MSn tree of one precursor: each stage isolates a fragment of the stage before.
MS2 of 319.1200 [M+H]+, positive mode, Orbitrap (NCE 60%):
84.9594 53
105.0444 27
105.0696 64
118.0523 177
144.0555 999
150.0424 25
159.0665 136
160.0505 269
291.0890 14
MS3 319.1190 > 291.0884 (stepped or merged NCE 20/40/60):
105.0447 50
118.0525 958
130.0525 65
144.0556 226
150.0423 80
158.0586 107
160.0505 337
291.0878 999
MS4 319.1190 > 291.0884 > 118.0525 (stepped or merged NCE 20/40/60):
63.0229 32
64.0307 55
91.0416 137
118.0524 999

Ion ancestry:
C18H15N4O2+ -(C2H4)-> C16H11N4O2+ -(C9H5N2O2)-> C7H6N2+
1. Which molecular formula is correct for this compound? C18H14N4O2
2. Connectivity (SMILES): c1ccc2c(c1)OCCC2c1nc(-c2ccc3nc[nH]c3c2)no1
